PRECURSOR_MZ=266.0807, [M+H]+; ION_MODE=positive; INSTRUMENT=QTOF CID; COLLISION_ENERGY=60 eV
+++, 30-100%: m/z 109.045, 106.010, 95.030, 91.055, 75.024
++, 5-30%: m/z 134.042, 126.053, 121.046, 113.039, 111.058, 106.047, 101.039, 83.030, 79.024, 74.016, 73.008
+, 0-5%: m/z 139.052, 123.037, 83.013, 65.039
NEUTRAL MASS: 265.0726
FORMULA: C11H11F4NO2
FRAGMENTS: 121.046 C5H7F2O+; 111.058 C7H8F+; 109.045 C7H6F+; 101.039 C8H5+
DIAGNOSTIC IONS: 109.045 = fluorobenzyl
GROUPS: amide; benzene ring; trifluoromethyl; aryl fluoride
SMILES: CC(Oc1ccccc1F)C(=O)NCC(F)(F)F
